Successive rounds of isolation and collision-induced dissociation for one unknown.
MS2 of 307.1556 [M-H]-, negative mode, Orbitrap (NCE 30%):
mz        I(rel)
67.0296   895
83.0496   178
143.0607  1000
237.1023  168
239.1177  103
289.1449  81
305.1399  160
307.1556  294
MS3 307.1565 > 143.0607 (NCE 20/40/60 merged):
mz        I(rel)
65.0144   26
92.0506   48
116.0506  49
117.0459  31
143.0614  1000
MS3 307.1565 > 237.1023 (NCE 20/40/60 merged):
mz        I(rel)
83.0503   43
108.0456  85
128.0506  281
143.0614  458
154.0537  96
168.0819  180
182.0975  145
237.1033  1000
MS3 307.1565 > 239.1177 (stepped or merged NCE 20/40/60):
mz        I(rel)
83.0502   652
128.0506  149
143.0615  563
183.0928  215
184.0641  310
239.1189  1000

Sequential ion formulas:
C18H19N4O- -(C9H12N2O)-> C9H7N2-
C18H19N4O- -(C3H4N2)-> C15H15N2O-
Formula	C18H20N4O
Smiles	OC1CC(Cn2cccn2)CC1Nc1ccnc2ccccc12
